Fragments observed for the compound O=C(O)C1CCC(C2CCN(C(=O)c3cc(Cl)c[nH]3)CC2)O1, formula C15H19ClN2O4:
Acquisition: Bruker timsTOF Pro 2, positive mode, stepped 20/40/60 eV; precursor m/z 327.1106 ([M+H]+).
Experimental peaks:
327.1107 24
226.1083 3
200.1289 100
154.1238 14
127.9904 7
99.9954 2
